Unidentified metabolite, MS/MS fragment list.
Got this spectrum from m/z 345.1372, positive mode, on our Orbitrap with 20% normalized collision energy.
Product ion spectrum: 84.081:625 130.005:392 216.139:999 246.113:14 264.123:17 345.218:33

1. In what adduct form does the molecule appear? [M+H]+
2. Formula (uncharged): C19H21ClN2O2
3. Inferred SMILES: O=C(CCc1ccccc1)N1CCC(Oc2ccncc2Cl)CC1
